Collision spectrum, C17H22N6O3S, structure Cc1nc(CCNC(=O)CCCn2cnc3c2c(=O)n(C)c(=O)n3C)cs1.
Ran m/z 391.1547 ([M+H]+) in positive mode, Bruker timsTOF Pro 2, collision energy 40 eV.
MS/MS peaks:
strong (>30%): 126.0376 [C6H8NS+] 211.0907 [C10H15N2OS+]
medium (5-30%): 192.0772 [C9H10N3O2+]
weak (<5%): 85.0108 128.0341 213.0875
